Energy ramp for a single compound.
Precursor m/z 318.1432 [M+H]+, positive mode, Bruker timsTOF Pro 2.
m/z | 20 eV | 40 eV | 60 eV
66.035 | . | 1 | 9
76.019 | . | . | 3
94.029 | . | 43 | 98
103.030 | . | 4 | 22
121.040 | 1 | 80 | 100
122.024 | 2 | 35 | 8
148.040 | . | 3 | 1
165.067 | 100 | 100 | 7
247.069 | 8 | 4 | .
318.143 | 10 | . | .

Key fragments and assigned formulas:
165.067 C8H9N2O2+, 122.024 C6H4NO2+
Best-fit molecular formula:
C14H18F3N3O2
Give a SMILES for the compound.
CC1(C)CN(CC(F)(F)F)CCN1C(=O)c1cccc(=O)[nH]1
